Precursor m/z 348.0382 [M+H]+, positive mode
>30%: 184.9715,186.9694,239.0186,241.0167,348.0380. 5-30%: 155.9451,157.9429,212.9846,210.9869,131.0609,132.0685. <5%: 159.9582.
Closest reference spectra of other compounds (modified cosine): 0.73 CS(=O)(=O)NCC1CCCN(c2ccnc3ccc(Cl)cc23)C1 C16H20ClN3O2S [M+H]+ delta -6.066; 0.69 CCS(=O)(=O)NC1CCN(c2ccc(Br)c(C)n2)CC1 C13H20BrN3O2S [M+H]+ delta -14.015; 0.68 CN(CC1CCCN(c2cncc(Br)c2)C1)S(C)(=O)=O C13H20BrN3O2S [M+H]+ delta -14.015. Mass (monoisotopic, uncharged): 347.0303. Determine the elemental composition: C12H18BrN3O2S. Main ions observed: 239.0186 C10H12BrN2+, 184.9715 C6H6BrN2+, 155.9451 C5H3BrN+. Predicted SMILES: CN(C1CCN(c2ccc(Br)cn2)CC1)S(C)(=O)=O. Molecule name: N-[1-(5-bromopyridin-2-yl)piperidin-4-yl]-N-methylmethanesulfonamide. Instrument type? Bruker timsTOF Pro 2. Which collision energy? 20/40/60 eV combined. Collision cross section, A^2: 165.2.
